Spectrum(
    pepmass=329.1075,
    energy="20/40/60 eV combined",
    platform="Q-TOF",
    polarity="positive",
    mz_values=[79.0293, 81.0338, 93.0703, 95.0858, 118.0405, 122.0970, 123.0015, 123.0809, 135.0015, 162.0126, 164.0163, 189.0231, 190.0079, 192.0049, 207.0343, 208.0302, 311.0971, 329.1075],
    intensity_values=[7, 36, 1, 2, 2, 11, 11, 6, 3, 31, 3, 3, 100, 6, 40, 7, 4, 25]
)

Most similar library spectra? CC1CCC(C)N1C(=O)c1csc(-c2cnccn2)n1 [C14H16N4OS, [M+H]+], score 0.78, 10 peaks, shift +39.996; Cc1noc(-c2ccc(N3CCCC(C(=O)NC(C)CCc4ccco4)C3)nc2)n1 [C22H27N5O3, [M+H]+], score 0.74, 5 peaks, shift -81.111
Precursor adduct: [M+H]+
Determine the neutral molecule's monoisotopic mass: 328.0994
State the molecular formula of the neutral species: C16H16N4O2S
Major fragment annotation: 207.0343 C8H7N4OS+; 190.0079 C8H4N3OS+; 162.0126 C7H4N3S+; 123.0809 C8H11O+; 123.0015 C5H3N2S+; 122.0970 C8H12N+; 81.0338 C5H5O+; 79.0293 C4H3N2+
Structure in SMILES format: CC(CCc1ccco1)NC(=O)c1csc(-c2ncccn2)n1
